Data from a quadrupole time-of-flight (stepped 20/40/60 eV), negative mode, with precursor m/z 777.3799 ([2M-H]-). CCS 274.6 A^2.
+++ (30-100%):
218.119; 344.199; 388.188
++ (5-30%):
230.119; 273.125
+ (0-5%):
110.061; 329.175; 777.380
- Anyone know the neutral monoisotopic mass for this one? 389.1951
- Empirical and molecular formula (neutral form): C20H27N3O5
- Hydrogen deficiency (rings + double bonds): 9
- Annotation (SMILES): COc1ccc(C(NC(=O)C2CCCN(C(=O)N3CCCC3)C2)C(=O)O)cc1
